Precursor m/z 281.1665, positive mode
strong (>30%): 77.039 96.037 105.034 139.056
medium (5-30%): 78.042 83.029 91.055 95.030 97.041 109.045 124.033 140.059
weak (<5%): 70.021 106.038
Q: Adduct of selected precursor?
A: [M+H]+
Q: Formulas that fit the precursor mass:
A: C8H21FN8S (-0.6 ppm), C15H21FN2O2 (+1.8 ppm), C10H22ClFN6 (+4.9 ppm), C15H24N2OS (-6.1 ppm); 12 CHNOPSFCl formulas within 10 ppm
Q: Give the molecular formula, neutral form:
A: C15H21FN2O2
Q: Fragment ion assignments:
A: 139.056 C8H8FO+, 109.045 C7H6F+, 105.034 C7H5O+, 96.037 C6H5F+, 77.039 C6H5+
Q: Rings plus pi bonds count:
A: 6
Q: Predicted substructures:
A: amide, methoxy, secondary amine, benzene ring, aryl fluoride
Q: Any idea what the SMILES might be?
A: COc1ccc(CNC2(C(N)=O)CCCCC2)cc1F
Q: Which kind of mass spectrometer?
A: Bruker timsTOF Pro 2
Q: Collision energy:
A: 60 eV
Q: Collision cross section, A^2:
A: 167.3
